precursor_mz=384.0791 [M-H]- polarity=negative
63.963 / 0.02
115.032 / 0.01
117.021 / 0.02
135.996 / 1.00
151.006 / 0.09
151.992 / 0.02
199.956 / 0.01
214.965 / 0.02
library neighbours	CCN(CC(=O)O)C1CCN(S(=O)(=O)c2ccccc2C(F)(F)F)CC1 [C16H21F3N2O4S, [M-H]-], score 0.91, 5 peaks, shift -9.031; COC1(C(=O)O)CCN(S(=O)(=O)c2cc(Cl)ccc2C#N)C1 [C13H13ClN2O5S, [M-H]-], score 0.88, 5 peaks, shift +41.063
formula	C16H20ClN3O4S
rdbe	8
smiles	CCN(CC(=O)O)C1CCN(S(=O)(=O)c2cc(Cl)ccc2C#N)CC1
instrument	Bruker timsTOF Pro 2
collision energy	60 eV
ccs	176.8
